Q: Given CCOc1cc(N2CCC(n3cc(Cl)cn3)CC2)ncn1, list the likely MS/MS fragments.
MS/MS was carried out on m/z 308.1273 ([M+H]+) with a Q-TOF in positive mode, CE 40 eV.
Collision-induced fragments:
strong (>30%): 124.0510 [C5H6N3O+] 178.0980 [C9H12N3O+]
medium (5-30%): 84.0811 [C5H10N+] 134.0605 150.0667 [C7H8N3O+]
weak (<5%): 95.0245 [C4H3N2O+] 151.0869 [C8H11N2O+] 152.0828 206.1291 [C11H16N3O+] 280.0958 [C12H15ClN5O+]
CCS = 174.9
